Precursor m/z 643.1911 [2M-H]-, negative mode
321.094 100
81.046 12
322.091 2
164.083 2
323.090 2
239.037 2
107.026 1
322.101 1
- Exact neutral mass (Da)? 322.0997
- Give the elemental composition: C15H16ClFN4O
- Give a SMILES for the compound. O=C(Cc1ccn[nH]1)NC1CCN(c2ccc(F)c(Cl)c2)C1
- Instrument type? Bruker timsTOF Pro 2
- Collision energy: 20/40/60 eV combined
- Collision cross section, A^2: 236.5
